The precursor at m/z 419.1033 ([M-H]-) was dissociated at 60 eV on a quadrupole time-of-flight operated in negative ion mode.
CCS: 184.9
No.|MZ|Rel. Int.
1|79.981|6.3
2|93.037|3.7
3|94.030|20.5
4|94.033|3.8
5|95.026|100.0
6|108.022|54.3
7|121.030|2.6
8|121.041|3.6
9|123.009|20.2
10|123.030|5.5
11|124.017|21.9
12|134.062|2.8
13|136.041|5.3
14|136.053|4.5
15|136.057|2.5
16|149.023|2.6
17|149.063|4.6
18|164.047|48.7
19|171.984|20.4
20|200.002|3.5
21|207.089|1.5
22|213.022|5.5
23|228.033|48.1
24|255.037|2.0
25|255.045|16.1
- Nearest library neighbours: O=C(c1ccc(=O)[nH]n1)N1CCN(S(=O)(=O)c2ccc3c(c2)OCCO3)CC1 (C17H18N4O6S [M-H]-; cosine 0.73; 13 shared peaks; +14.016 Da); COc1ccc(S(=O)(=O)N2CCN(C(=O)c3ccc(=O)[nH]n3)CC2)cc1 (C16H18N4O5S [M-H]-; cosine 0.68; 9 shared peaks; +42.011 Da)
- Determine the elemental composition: C18H20N4O6S
- Fragment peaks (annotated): 255.045 C10H11N2O4S-, 228.033 C9H10NO4S-, 164.047 C7H6N3O2-, 95.026 C4H3N2O-, 94.030 C5H4NO-
- Annotated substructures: amide; sulfonamide; benzene ring; piperazine
- Write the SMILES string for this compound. O=C(c1ccc(=O)[nH]n1)N1CCN(S(=O)(=O)c2ccc3c(c2)OCCCO3)CC1
- Structure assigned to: 6-[4-(3,4-dihydro-2H-1,5-benzodioxepine-7-sulfonyl)piperazine-1-carbonyl]-2,3-dihydropyridazin-3-one
